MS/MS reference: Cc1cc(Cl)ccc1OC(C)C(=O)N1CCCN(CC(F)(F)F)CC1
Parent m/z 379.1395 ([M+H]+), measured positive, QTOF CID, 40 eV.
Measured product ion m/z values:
{96.0816, 0.529};
{150.0534, 0.251};
{164.0691, 0.322};
{165.0769, 1.000};
{169.0423, 0.517};
{181.0952, 0.174};
{183.1110, 0.172}
Collision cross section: 175.8
